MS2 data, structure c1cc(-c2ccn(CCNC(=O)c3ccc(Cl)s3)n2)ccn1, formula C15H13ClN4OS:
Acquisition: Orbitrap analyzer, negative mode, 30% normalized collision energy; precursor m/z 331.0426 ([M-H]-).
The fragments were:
major [over 30%]: 116.9567 [C4H2ClS-] 144.0563 [C8H6N3-] | moderate [5 to 30%]: 80.9799 [C4HS-] 213.0779 [C11H9N4O-] | minor [up to 5%]: 41.9980 [CNO-] 295.0660 [C15H11N4OS-]
